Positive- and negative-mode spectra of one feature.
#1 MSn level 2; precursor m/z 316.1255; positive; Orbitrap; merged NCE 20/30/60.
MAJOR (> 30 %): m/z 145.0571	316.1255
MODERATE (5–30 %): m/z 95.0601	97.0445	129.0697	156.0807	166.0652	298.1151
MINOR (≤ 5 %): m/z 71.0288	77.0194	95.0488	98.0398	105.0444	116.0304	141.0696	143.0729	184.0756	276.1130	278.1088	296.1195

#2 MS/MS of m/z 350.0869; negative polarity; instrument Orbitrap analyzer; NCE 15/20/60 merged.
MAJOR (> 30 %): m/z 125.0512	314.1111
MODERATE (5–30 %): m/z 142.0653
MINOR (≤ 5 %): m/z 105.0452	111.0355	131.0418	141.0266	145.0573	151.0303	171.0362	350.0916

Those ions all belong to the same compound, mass 315.1182 from 316.1255 as [M+H]+, 315.1175 from 350.0869 as [M+Cl]-.
1. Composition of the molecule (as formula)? C17H15F2N3O
2. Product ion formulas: from the [M+Cl]- precursor, 145.0573 C6H7F2N2-; 142.0653 C10H8N-; 131.0418 C5H5F2N2-; 125.0512 C6H6FN2-; 105.0452 C6H5N2-
3. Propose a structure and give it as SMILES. Cc1cc(C(F)F)nn1CC(=O)Nc1cccc2ccccc12
